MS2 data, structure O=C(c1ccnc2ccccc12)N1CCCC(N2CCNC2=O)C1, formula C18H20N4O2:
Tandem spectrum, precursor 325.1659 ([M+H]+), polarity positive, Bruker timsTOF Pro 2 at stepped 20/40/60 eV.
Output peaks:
- big peaks (> 30 %): 128.0500 [C9H6N+] / 156.0449 [C10H6NO+] / 325.1661 [C18H21N4O2+]
- mid-size peaks (5–30 %): 101.0387 / 130.0654 [C9H8N+]
Collision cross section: 173.4
